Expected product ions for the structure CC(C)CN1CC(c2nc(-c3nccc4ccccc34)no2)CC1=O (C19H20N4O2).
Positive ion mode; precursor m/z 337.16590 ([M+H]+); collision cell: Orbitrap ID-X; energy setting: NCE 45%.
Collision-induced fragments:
mz,intensity
56.04913,2
57.06961,11
84.04404,51
86.09609,9
128.04925,6
140.10683,11
146.05980,15
155.06020,3
170.07127,100
224.08221,6
337.16705,4
